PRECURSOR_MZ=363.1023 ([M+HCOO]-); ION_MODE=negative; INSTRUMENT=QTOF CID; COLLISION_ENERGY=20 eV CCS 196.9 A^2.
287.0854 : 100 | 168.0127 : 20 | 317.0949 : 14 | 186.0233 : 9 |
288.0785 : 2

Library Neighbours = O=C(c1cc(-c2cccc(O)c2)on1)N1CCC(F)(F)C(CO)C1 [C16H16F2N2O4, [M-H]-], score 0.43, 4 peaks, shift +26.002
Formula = C16H18N2O3S
Fragments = 317.0949 C16H17N2O3S-; 287.0854 C15H15N2O2S-; 168.0127 C7H6NO2S-
Neutral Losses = CH2O2 (formic acid from the adduct) to 317.0949
Rdbe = 9
Smiles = c1ccc2c(c1)N(C(=O)Cn1c(C)c(C)sc1=O)CC2CO
